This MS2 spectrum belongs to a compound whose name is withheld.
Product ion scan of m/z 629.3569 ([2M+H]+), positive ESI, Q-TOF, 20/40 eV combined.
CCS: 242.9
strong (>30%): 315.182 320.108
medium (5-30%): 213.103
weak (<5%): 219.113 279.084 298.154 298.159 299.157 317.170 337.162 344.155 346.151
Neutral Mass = 314.1743
Precursor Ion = C34H45N8O4+
Fragments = 315.182 C17H23N4O2+, 213.103 C13H13N2O+
Formula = C17H22N4O2
Rdbe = 9
Groups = amide, benzene ring, pyrazole
Name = 4-({4-[(3,5-dimethyl-1H-pyrazol-1-yl)methyl]phenyl}formamido)butanamide
Smiles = Cc1cc(C)n(Cc2ccc(C(=O)NCCCC(N)=O)cc2)n1
